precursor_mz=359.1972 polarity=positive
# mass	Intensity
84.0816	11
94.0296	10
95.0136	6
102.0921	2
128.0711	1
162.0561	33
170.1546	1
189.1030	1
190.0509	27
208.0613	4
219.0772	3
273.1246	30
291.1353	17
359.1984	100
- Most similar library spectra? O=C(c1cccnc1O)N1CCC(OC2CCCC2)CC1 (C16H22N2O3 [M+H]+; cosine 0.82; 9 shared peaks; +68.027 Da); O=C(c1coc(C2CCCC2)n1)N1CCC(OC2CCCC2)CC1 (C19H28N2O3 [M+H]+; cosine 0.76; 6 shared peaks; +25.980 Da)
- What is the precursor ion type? [M+H]+
- Elemental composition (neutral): C20H26N2O4
- For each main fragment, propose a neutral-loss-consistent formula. 291.1353 C15H19N2O4+, 273.1246 C15H17N2O3+, 190.0509 C10H8NO3+, 162.0561 C9H8NO2+, 84.0816 C5H10N+
- Diagnostic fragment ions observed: 84.0816 = tetrahydropyridinium (piperidine type)
- Key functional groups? amide, piperidine, furan
- Structure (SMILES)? Cc1oc(-c2ccco2)nc1CC(=O)N1CCC(OC2CCCC2)CC1
- Common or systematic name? 1-[4-(cyclopentyloxy)piperidin-1-yl]-2-[2-(furan-2-yl)-5-methyl-1,3-oxazol-4-yl]ethan-1-one
- Instrument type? Bruker timsTOF Pro 2
- Energy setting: stepped 20/40/60 eV
- CCS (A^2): 194.4
